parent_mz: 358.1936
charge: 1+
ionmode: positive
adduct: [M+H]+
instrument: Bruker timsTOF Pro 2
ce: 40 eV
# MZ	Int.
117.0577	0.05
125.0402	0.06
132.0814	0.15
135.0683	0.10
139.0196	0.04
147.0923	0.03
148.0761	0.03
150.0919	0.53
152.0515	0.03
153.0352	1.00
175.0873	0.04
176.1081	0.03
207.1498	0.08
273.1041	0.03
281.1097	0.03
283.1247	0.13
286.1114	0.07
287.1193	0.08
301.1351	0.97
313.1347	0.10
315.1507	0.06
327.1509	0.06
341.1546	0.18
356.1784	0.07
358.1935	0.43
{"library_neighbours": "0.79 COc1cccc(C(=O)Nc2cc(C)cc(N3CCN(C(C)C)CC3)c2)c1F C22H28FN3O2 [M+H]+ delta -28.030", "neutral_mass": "357.1853", "formula": "C20H24FN3O2", "groups": "amide, methoxy, tertiary amine, aniline nitrogen, benzene ring, piperazine, aryl fluoride", "smiles": "N1(C)CCN(c2cc(C)cc(NC(=O)c3cccc(OC)c3F)c2)CC1"}
